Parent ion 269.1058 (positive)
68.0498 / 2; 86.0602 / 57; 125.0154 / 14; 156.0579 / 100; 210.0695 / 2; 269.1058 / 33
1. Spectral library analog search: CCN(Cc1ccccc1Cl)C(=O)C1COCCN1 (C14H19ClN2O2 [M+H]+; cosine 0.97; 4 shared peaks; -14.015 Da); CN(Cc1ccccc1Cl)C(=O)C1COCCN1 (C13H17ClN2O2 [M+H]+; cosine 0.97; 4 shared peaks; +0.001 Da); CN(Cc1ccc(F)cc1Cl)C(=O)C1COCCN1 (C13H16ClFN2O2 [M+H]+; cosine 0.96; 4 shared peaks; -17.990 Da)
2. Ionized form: [M+H]+
3. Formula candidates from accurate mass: C13H17ClN2O2 (+2.5 ppm), C11H16N4O2S (-3.3 ppm), C11H22ClO3P (-3.7 ppm), C12H22Cl2O2 (-4.3 ppm), C11H13F5N2 (-5.1 ppm); 23 CHNOPSFCl formulas within 10 ppm
4. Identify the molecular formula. C13H17ClN2O2
5. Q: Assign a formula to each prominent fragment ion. 156.0579 C8H11ClN+; 125.0154 C7H6Cl+; 86.0602 C4H8NO+
6. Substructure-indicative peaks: 125.0154 = chlorobenzyl
7. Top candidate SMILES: CN(Cc1ccccc1Cl)C(=O)C1CC(O)CN1
8. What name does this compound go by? N-[(2-chlorophenyl)methyl]-4-hydroxy-N-methylpyrrolidine-2-carboxamide
9. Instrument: Bruker timsTOF Pro 2
10. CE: 20 eV
11. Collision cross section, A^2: 160.8
